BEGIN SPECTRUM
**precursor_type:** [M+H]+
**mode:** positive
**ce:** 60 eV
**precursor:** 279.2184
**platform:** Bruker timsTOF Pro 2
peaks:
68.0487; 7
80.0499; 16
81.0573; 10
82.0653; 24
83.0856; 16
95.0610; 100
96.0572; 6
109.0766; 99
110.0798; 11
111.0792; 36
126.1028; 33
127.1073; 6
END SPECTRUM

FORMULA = C15H26N4O
SMILES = N(C(=O)CN(C)C1CCCCC1)c1c(C)nn(C)c1C
